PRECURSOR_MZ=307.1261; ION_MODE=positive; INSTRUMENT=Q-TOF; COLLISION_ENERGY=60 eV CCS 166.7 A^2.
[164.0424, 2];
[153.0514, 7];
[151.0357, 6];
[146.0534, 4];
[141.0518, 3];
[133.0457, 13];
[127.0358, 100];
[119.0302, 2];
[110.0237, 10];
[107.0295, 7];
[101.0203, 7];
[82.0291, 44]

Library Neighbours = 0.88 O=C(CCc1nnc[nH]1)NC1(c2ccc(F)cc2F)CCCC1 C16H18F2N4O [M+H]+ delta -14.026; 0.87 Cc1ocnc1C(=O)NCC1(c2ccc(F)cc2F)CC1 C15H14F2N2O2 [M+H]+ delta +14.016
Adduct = [M+H]+
Neutral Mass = 306.1180
Formula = C16H16F2N2O2
Smiles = Fc1ccc(F)cc1C1CCCN(C(=O)c2cc(C)no2)C1
